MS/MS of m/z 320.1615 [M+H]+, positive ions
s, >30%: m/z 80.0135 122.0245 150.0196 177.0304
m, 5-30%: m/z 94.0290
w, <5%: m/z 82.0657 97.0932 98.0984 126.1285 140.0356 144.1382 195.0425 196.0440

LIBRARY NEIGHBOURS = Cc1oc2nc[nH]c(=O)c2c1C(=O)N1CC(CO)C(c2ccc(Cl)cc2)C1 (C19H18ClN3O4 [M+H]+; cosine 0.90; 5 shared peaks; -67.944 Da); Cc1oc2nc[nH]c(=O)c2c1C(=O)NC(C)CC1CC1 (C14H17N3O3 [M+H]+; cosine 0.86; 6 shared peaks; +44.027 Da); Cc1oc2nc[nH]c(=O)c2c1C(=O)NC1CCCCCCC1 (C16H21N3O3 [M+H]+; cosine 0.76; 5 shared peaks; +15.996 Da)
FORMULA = C16H21N3O4
FRAGMENTS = 177.0304 C8H5N2O3+
GROUPS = amide, alcohol, pyrrolidine, furan, pyrimidine
SMILES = CCCC1(CO)CCN(C(=O)c2c(C)oc3nc[nH]c(=O)c23)C1
INSTRUMENT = Bruker timsTOF Pro 2
COLLISION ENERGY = 60 eV
CCS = 173.7
